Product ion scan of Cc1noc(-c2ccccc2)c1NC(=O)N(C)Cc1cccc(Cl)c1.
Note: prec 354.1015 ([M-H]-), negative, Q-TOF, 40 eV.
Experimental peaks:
strong (>30%): 150.011 [C8H5ClN-] 131.037 160.041
medium (5-30%): 172.064 171.056 [C10H7N2O-] 199.052 [C11H7N2O2-] 124.051 [C5H6N3O-] 192.010 114.034 [C8H4N-] 144.047 [C9H6NO-] 77.038 [C6H5-] 184.088 [C11H10N3-]
